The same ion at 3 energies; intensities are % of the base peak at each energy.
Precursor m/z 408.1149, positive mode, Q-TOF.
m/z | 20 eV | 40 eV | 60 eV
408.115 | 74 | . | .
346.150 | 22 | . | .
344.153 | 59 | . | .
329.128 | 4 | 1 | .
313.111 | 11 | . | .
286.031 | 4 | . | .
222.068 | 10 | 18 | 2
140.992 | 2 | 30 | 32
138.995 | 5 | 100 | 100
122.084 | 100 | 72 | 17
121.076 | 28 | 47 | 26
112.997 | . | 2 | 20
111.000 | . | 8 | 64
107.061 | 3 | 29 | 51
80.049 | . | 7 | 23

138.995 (C7H4ClO+) becomes the base peak at high energy, while 122.084 (C7H10N2+) holds that role at low energy.
adduct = [M+H]+
fragments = 222.068 C12H13ClNO+, 138.995 C7H4ClO+, 122.084 C7H10N2+, 121.076 C7H9N2+, 111.000 C6H4Cl+, 107.061 C6H7N2+, 80.049 C5H6N+
formula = C19H22ClN3O3S
smiles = CN(Cc1ccncc1)S(=O)(=O)C1CCCN(C(=O)c2cccc(Cl)c2)C1
